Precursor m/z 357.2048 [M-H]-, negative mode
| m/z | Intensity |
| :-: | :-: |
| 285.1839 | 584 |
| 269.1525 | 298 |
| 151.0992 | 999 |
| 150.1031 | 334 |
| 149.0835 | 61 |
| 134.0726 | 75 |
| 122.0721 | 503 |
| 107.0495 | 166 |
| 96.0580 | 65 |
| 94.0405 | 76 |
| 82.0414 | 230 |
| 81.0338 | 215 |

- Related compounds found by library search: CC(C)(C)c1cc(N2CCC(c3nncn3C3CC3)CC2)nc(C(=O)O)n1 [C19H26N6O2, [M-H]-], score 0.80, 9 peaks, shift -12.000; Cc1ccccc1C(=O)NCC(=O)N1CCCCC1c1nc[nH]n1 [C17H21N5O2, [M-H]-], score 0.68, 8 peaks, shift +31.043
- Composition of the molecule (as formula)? C18H26N6O2
- Loss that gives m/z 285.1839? C3H4O2
- Please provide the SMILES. CCn1cnnc1C1CCCN(c2cc(C(C)(C)C)nc(C(=O)O)n2)C1
- Instrument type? Bruker timsTOF Pro 2
- Energy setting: 60 eV
- Collision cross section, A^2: 195.4
